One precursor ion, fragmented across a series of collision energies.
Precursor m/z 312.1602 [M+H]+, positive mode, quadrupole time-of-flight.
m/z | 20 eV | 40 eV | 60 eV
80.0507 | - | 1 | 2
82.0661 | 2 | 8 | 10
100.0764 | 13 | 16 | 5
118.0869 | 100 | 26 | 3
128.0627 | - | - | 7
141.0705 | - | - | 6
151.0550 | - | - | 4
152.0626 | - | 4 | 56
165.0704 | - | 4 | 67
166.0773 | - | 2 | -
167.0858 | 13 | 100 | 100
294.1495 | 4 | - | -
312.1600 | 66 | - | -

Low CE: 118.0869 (C5H12NO2+) most intense. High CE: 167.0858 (C13H11+) most intense.
Formula: C19H21NO3
Smiles: O=C(Cc1ccc(-c2ccccc2)cc1)N1CC(O)CC1CO
